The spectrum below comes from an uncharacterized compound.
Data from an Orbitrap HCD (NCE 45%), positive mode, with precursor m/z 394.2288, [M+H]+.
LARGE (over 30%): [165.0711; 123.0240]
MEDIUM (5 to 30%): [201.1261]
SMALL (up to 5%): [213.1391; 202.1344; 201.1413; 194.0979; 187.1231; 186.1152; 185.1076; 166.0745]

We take [M+H]+, so the intact neutral weighs 394.2288 - 1.0073 = 393.2215 Da.
Mass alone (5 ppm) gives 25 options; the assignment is C24H28FN3O, error -0.3 ppm, RDBE 12.
Fragments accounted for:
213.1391 C14H17N2+, loss of C10H12FNO
187.1231 C12H15N2+, loss of C12H14FNO
185.1076 C12H13N2+, loss of C12H16FNO
165.0711 C10H10FO+, loss of C14H19N3
123.0240 C7H4FO+, loss of C17H25N3
Explained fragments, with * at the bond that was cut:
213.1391 *CCC1C(C*)c2cccc3c2N1CCN3C
165.0711 *CCCC(=O)c1ccc(F)cc1
123.0240 *C(=O)c1ccc(F)cc1
What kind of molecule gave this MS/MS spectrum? Organooxygen compounds / Carbonyl compounds
The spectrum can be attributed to lumateperone, C24H28FN3O, CN1CCN2c3c(cccc31)C1CN(CCCC(=O)c3ccc(F)cc3)CCC12.
